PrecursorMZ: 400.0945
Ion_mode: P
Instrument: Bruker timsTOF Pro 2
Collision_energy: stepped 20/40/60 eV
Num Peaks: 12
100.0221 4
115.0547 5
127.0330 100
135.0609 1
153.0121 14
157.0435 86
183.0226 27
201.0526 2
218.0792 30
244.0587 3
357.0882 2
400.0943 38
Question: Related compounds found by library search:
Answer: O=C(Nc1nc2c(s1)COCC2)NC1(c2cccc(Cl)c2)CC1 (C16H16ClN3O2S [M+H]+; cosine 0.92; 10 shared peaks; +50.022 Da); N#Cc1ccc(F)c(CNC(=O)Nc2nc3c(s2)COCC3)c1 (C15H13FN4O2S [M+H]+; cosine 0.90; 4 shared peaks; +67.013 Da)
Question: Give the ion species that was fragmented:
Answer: [M+H]+
Question: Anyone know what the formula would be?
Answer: C17H16F3N3O3S
Question: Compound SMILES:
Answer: C1CC1(NC(=O)Nc1nc2c(s1)COCC2)c1cccc(OC(F)(F)F)c1
